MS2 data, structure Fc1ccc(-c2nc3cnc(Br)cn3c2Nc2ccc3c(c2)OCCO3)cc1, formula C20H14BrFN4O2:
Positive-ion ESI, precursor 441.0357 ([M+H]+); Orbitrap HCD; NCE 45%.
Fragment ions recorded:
150.0548:167[C8H8NO2+] 174.9501:36 183.9505:56 201.9610:102 279.9879:999 441.0349:27[C20H15BrFN4O2+]
